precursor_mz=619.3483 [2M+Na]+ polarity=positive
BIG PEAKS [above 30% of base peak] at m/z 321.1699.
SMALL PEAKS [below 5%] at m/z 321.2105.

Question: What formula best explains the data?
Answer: C17H22N4O
Question: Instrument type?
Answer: Bruker timsTOF Pro 2
Question: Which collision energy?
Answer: 20/40/60 eV combined
Question: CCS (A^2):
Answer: 232.1
